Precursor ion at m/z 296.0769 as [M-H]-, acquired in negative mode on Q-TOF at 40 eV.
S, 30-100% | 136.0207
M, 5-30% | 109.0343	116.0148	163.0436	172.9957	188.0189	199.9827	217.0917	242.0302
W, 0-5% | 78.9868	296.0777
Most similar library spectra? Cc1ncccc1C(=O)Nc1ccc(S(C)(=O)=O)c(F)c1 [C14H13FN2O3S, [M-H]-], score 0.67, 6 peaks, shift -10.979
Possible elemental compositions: C14H16FNO3S (+2.3 ppm), C10H15N7S2 (+3.8 ppm), C9H16F5NO2S (+6.7 ppm), C9H19N3O4S2 (+8.3 ppm); 38 CHNOPSFCl formulas within 10 ppm
Determine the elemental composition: C14H16FNO3S
Formula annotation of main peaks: 242.0302 C10H9FNO3S-, 217.0917 C13H12FNO-, 199.9827 C7H3FNO3S-, 188.0189 C7H7FNO2S-, 172.9957 C6H4FNO2S-, 136.0207 C7H3FNO-, 78.9868 CH3O2S-
Inferred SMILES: CS(=O)(=O)c1ccc(NC(=O)C2CC=CCC2)cc1F
